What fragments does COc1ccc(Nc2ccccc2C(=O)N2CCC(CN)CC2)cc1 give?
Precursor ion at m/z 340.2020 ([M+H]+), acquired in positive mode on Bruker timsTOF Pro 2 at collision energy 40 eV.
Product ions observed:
mz_values: [98.0979, 183.0685, 211.0634, 226.0869]
intensity_values: [4, 66, 34, 100]
